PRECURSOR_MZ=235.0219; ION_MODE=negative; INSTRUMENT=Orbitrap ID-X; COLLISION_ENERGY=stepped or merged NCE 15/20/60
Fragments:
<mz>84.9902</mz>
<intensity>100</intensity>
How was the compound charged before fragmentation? [M-H]-. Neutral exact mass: 236.0296. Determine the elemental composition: C9H7F3O4. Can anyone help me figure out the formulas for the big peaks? 84.9902 CF3O-. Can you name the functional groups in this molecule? carboxylic acid, methoxy, benzene ring, trifluoromethyl. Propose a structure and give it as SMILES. COc1ccc(OC(F)(F)F)c(C(=O)O)c1. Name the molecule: 5-methoxy-2-(trifluoromethoxy)benzoic acid.
